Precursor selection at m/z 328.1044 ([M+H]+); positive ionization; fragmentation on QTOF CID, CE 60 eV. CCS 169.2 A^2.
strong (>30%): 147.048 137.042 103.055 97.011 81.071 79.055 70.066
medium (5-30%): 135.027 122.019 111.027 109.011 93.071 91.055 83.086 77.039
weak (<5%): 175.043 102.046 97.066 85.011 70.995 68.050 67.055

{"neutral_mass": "327.0963", "precursor_ion": "C15H22NO3S2+", "fragments": "147.048 C6H11O2S+, 137.042 C8H9S+, 97.011 C5H5S+, 81.071 C6H9+, 79.055 C6H7+", "diagnostic_ions": "70.066 = pyrrolinium (proline/pyrrolidine immonium)", "formula": "C15H21NO3S2", "rdbe": "6", "groups": "amide; sulfone; pyrrolidine; thiophene", "smiles": "C1CC(c2cccs2)N(C(=O)CC2CCCS(=O)(=O)C2)C1"}
